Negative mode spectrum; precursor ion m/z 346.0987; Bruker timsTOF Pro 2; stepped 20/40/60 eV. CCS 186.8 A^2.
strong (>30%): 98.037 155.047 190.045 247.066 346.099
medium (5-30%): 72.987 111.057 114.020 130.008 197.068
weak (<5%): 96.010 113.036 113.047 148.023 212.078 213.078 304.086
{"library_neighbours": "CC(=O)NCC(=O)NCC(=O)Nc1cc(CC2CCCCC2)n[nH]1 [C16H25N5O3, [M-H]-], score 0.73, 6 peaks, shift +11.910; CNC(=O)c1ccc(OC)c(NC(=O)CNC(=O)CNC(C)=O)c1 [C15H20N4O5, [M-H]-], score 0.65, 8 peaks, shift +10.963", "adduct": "[M-H]-", "neutral_mass": "347.1052", "candidate_formulas": "C15H17N5O3S (+2.2 ppm), C13H22N3O4PS (-2.6 ppm), C21H18NO2P (-4.4 ppm), C15H20ClF2N3S (+7.3 ppm), C11H19F2NO9 (+9.2 ppm); 82 CHNOPSFCl formulas within 10 ppm", "formula": "C15H17N5O3S", "smiles": "CC(=O)NCC(=O)NCC(=O)Nc1nnc(Cc2ccccc2)s1"}
